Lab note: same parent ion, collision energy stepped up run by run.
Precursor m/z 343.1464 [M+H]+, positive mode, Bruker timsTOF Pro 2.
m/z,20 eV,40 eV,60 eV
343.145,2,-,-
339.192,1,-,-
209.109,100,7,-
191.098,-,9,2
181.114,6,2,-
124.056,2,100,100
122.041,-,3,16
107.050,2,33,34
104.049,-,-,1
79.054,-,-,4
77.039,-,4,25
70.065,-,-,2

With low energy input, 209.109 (C11H14FN2O+) is the prominent product ion; with high energy input, 124.056 (C7H7FN+) is.
{"fragments": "209.109 C11H14FN2O+, 124.056 C7H7FN+, 122.041 C7H5FN+, 77.039 C6H5+", "formula": "C19H19FN2O3", "smiles": "CN(C(=O)Cc1cccc(O)c1)C1CCN(c2ccccc2F)C1=O"}
